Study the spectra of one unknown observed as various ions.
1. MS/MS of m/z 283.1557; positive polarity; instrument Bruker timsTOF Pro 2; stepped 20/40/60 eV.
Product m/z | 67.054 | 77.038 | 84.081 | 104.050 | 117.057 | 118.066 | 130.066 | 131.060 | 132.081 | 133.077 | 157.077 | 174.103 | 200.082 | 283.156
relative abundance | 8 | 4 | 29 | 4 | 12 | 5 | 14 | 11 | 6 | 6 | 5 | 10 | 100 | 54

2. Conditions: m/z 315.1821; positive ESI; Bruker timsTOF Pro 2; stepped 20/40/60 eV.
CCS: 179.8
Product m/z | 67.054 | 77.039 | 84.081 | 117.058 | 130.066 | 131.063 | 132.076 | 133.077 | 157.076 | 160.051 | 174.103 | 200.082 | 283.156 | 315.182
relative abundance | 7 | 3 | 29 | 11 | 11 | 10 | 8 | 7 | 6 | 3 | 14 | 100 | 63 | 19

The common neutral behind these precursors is 314.1746 from 283.1557 as [M+H-CH3OH]+, 314.1748 from 315.1821 as [M+H]+.
1. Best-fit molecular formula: C17H22N4O2
2. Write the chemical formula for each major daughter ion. from the [M+H-CH3OH]+ precursor, 200.082 C11H10N3O+; 174.103 C10H12N3+; 157.077 C10H9N2+; 84.081 C5H10N+; 67.054 C5H7+
3. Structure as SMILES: COC1(CNC(=O)Nc2cc(C)n(-c3ccccc3)n2)CCC1
